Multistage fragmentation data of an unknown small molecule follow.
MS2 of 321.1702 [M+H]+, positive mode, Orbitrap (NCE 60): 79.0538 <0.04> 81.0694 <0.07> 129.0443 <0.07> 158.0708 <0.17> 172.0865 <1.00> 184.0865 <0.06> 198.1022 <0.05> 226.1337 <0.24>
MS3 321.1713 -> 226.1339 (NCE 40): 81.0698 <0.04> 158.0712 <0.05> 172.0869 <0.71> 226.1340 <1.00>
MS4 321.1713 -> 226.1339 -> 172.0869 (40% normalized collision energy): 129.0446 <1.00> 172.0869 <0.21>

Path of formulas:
C19H21N4O+ -(C5H5NO)-> C14H16N3+ -(C4H6)-> C10H10N3+
FORMULA	C19H20N4O
SMILES	c1ccc2c(N3CCCC(COc4ccncc4)C3)ncnc2c1
